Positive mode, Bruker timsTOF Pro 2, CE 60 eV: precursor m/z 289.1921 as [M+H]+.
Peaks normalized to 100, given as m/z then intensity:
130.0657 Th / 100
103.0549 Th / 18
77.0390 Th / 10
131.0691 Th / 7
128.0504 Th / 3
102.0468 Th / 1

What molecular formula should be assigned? C17H24N2O2. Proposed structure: CN(Cc1ccc2cc[nH]c2c1)CC(O)C1(O)CCCC1.
